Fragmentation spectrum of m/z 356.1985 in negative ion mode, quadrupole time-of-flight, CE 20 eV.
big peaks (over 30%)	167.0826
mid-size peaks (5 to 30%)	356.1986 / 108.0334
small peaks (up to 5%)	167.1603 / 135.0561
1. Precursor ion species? [M-H]-
2. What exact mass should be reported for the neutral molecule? 357.2052
3. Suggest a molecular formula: C20H27N3O3
4. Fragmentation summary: 167.0826 C8H11N2O2-; 108.0334 C5H4N2O-
5. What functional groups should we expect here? methoxy, urea, benzene ring, pyridine
6. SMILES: COCCn1cc(NC(=O)NC(CC(C)C)c2ccccc2)ccc1=O
